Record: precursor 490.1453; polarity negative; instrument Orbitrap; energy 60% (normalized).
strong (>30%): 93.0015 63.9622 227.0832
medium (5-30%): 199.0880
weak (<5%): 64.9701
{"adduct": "[M+HCOO]-", "candidate_formulas": "C22H24FN3O4S (-0.1 ppm), C17H27F3NO7P (-1.4 ppm), C15H21F2N9O3S (+3.3 ppm); 115 CHNOPSFCl formulas within 5 ppm", "formula": "C22H24FN3O4S", "fragments": "227.0832 C13H11N2O2-; 93.0015 C2H5O2S-; 63.9622 O2S-", "smiles": "CCS(=O)(=O)N1CCCc2cc(NC(=O)C3CC(=O)N(c4ccc(F)cc4)C3)ccc21"}
